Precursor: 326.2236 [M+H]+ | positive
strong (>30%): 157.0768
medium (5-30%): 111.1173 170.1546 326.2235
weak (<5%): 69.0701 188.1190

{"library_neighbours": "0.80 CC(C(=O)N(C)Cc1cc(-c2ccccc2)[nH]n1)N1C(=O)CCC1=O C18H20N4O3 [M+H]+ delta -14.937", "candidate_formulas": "C17H28FN3O2 (-0.7 ppm), C20H27N3O (+2.8 ppm), C15H33FNO3P (-5.8 ppm), C13H24FN9 (+7.5 ppm); 15 CHNOPSFCl formulas within 10 ppm", "formula": "C20H27N3O", "fragments": "188.1190 C11H14N3+, 170.1546 C10H20NO+, 157.0768 C10H9N2+, 111.1173 C8H15+", "groups": "amide; benzene ring; imidazole", "smiles": "CN(Cc1nc(-c2ccccc2)c[nH]1)C(=O)C(C)(C)C1CCCC1", "instrument": "Bruker timsTOF Pro 2", "collision_energy": "20 eV", "ccs": "185.3"}
